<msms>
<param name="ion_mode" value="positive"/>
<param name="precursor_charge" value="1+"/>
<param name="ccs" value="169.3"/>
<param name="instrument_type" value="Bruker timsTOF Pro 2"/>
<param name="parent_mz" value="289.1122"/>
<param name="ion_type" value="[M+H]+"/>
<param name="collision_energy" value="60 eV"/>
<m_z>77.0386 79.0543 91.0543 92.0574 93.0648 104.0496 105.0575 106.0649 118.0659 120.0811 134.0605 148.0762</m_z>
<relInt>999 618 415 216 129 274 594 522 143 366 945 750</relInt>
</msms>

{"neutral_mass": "288.1045", "precursor_ion": "C14H17N4OS+", "fragments": "148.0762 C9H10NO+; 134.0605 C8H8NO+; 120.0811 C8H10N+; 106.0649 C7H8N+; 105.0575 C7H7N+; 91.0543 C7H7+; 79.0543 C6H7+; 77.0386 C6H5+", "diagnostic_ions": "77.0386 = phenyl", "formula": "C14H16N4OS", "rdbe": "9", "groups": "amide, aniline nitrogen, benzene ring", "smiles": "CN(C)c1ccc(C(=O)Nc2nnc(C3CC3)s2)cc1"}
